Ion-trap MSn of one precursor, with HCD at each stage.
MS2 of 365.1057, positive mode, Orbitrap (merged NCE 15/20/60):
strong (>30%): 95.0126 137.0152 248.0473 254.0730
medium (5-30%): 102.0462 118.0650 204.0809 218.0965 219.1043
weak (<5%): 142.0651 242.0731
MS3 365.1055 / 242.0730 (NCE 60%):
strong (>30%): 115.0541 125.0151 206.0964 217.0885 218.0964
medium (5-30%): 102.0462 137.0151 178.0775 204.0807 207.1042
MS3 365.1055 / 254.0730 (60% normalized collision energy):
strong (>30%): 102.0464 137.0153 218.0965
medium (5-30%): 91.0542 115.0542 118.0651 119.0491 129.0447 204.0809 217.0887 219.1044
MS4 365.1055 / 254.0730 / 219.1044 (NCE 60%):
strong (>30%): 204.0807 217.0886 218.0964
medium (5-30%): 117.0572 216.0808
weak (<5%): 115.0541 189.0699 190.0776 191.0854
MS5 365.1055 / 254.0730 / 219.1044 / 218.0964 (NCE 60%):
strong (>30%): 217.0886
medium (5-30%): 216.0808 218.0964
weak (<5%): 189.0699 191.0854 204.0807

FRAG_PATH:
C21H18ClN2O2+, minus C6H5NO2 gives C15H13ClN+
C21H18ClN2O2+, minus C5H5NO2 gives C16H13ClN+, minus Cl gives C16H13N+, minus H gives C16H12N+
Adduct: [M+H]+
Formula: C21H17ClN2O2
Smiles: O=C(NCC(c1ccccc1Cl)c1c[nH]c2ccccc12)c1ccco1
